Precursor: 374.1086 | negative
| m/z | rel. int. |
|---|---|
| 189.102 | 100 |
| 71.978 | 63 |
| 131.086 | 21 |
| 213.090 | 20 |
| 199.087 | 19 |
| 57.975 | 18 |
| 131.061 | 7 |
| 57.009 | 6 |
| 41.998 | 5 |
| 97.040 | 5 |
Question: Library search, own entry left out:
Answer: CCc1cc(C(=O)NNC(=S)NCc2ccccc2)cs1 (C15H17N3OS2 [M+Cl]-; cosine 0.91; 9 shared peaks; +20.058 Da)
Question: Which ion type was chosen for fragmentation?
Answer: [M+Cl]-
Question: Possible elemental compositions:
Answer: C14H21F4N3S (-0.1 ppm), C11H25N5O3S2 (-2.0 ppm), C19H21N3OS (-3.9 ppm); 28 CHNOPSFCl formulas within 5 ppm
Question: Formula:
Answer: C19H21N3OS
Question: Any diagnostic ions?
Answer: 41.998 = cyanate
Question: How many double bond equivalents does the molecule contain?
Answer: 11
Question: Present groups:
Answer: amide; benzene ring
Question: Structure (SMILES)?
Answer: Cc1ccc(C2CC2C(=O)NNC(=S)NCc2ccccc2)cc1
Question: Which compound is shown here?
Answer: N-benzyl-2-{[2-(4-methylphenyl)cyclopropyl]carbonyl}hydrazinecarbothioamide
Question: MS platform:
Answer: Orbitrap ID-X
Question: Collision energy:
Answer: NCE 60%
